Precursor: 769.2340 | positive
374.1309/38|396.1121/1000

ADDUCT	[2M+Na]+
FORMULA	C22H16FN3O2
INSTRUMENT	Bruker timsTOF Pro 2
COLLISION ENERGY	20/40/60 eV combined
CCS	268.9
